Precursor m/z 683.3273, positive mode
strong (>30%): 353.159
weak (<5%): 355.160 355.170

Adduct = [2M+Na]+
Neutral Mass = 330.1692
Formula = C17H22N4O3
Instrument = Bruker timsTOF Pro 2
Collision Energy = 20 eV
Ccs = 266.3
